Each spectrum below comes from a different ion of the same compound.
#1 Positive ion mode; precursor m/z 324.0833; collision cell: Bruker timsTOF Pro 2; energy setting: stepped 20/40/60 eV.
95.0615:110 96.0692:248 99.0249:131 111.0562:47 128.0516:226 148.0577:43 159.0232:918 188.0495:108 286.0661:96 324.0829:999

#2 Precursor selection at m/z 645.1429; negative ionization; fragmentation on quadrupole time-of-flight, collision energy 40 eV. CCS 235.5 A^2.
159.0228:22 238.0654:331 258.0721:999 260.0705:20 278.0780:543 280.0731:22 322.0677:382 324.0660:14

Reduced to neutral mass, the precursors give 323.0760 from 324.0833 as [M+H]+, 323.0751 from 645.1429 as [2M-H]-.
- Which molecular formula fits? C11H15F2N3O4S
- Exercise: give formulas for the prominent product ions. from the [M+H]+ precursor, 286.0661 C11H13FN3O3S+; 148.0577 C6H8F2NO+; 96.0692 C5H8N2+
- Identify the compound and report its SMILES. C1CC(F)(F)C(C(=O)O)CN1S(=O)(=O)c1cn(C)nc1C
- What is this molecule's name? 1-[(1,3-dimethyl-1H-pyrazol-4-yl)sulfonyl]-4,4-difluoropiperidine-3-carboxylic acid
